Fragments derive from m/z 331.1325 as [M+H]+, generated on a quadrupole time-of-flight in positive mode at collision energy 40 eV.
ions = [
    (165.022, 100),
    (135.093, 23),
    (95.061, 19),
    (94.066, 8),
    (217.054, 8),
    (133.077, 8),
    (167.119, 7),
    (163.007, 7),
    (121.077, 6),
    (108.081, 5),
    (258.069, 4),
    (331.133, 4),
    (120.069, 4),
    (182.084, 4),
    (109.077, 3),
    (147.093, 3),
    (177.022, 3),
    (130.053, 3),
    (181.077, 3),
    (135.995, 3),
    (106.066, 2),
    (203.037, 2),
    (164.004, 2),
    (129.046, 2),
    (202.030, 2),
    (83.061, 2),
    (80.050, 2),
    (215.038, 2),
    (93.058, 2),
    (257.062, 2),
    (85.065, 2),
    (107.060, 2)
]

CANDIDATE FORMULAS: C20H20F2S (-0.5 ppm), C17H19ClN4O (+1.5 ppm), C14H20ClFN4O2 (-2.0 ppm), C15H24ClN2O2P (-3.5 ppm), C15H15FN6O2 (+3.5 ppm); 64 CHNOPSFCl formulas within 10 ppm
FORMULA: C17H19ClN4O
FRAGMENTS: 217.054 C12H10ClN2+; 167.119 C9H15N2O+; 165.022 C8H6ClN2+; 163.007 C8H4ClN2+; 133.077 C8H9N2+; 121.077 C7H9N2+; 95.061 C5H7N2+; 94.066 C6H8N+
SMILES: COCC1CN(c2ccc(C#N)c(Cl)c2)CC1c1cnn(C)c1
